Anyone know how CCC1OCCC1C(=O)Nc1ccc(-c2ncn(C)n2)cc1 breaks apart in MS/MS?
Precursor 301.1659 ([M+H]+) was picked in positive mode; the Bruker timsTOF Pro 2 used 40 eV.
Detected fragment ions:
146.072(9),158.072(6),173.083(100),175.099(40),201.078(56),213.078(6),215.130(14),227.093(5)
Ion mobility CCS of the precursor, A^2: 182.9
